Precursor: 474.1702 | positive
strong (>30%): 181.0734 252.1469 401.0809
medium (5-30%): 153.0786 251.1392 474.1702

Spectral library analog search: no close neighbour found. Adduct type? [M+H]+. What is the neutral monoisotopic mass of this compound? 473.1621. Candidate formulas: C23H27N3O6S (+1.8 ppm), C11H28ClF3N9O4P (-2.8 ppm), C23H28ClN5O2S (-4.9 ppm); 133 CHNOPSFCl formulas within 5 ppm. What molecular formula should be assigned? C23H27N3O6S. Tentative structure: CCN(CC)C(=O)c1cc(NS(=O)(=O)c2ccc3[nH]c(=O)cc(C)c3c2)c(OC)c(OC)c1. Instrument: Orbitrap ID-X. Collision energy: NCE 20%.
